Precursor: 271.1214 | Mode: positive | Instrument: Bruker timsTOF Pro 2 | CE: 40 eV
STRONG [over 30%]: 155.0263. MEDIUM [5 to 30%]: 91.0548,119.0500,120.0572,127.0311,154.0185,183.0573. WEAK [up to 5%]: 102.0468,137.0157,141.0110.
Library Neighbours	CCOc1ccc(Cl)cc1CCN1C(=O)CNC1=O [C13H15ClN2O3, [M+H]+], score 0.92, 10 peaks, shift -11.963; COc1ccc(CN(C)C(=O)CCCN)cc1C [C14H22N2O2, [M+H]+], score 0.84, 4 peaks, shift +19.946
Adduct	[M+H]+
Formula	C13H19ClN2O2
Fragments	155.0263 C8H8ClO+, 127.0311 C7H8Cl+, 91.0548 C7H7+
Smiles	CCOc1ccc(Cl)cc1CCNC(=O)CNC
